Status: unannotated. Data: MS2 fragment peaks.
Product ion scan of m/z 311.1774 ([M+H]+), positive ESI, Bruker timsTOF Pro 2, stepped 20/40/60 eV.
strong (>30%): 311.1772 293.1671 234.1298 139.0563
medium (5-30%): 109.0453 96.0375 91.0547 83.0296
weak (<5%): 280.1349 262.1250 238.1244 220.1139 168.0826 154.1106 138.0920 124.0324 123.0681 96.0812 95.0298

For [M+H]+ the neutral molecule weighs 311.1774 - 1.0073 = 310.1701.
How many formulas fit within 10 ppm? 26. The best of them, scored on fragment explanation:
C9H23FN8OS +0.5 ppm, 34%
C16H23FN2O3 +2.7 ppm, 99%
C11H24ClFN6O +5.5 ppm, 44%
C10H24FN6O2P +6.1 ppm, 85%
Taking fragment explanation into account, C16H23FN2O3 ranks highest (+2.7 ppm; RDBE 6).
So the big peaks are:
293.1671 C16H22FN2O2+, loss of water (H2O)
262.1250 C15H17FNO2+, loss of CH7NO
234.1298 C14H17FNO+, loss of C2H7NO2
139.0563 C8H8FO+, loss of C8H16N2O2
109.0453 C7H6F+, loss of C9H18N2O3; fluorobenzyl
96.0812 C6H10N+, loss of C10H14FNO3
96.0375 C6H5F+, loss of C10H19N2O3
91.0547 C7H7+, loss of C9H17FN2O3; benzyl/tropylium
83.0296 C5H4F+, loss of C11H20N2O3
Formula C16H23FN2O3 - structure CNC(=O)CC1(O)CCCN(Cc2cc(F)cc(OC)c2)C1.
